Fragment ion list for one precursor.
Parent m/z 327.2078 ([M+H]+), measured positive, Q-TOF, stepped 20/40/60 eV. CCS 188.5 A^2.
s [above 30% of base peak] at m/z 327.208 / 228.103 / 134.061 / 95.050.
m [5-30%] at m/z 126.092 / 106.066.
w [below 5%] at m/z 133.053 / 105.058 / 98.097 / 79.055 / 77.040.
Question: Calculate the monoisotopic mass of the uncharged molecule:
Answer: 326.1994
Question: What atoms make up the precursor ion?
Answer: C20H27N2O2+
Question: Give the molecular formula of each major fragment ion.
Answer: 228.103 C14H14NO2+; 134.061 C8H8NO+; 126.092 C7H12NO+; 106.066 C7H8N+; 105.058 C7H7N+; 98.097 C6H12N+; 95.050 C6H7O+; 79.055 C6H7+
Question: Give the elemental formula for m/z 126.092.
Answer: C7H12NO+
Question: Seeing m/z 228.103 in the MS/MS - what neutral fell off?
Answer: C6H13N
Question: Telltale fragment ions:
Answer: 77.040 = phenyl
Question: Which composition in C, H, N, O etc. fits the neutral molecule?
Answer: C20H26N2O2
Question: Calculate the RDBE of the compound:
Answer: 9
Question: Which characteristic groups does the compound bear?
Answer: amide; aniline nitrogen; benzene ring; piperidine; furan
Question: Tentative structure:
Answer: Cc1ccc(CNc2ccc(C(=O)N3CCCCC3C)cc2C)o1
